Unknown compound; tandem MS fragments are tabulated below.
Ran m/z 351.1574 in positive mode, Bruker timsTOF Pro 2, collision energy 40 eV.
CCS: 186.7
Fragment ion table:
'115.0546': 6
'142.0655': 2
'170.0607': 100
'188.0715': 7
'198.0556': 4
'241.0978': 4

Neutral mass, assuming [M+H]+: 351.1574 - 1.0073 = 350.1501 Da.
Filtering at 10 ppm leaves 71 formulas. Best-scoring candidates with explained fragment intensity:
C15H19FN6O3 -0.4 ppm, 100%
C18H18N6O2 +2.9 ppm, 100%
C13H19ClN10 +5.3 ppm, 100%
Peak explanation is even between C18H18N6O2 and C13H19ClN10. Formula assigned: C18H18N6O2 (+2.9 ppm, RDBE 13).
Main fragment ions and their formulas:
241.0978 C14H13N2O2+, loss of C4H6N4
198.0556 C12H8NO2+, loss of C6H11N5
170.0607 C11H8NO+, loss of C7H11N5O
Possible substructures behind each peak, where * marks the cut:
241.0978 *C(C)NC(=O)c1cc(Oc2ccccc2)ccn1
198.0556 *C(=O)c1cc(Oc2ccccc2)ccn1
170.0607 *c1cc(Oc2ccccc2)ccn1
In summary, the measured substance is CC(NC(=O)c1cc(Oc2ccccc2)ccn1)c1nnnn1C1CC1, of composition C18H18N6O2.
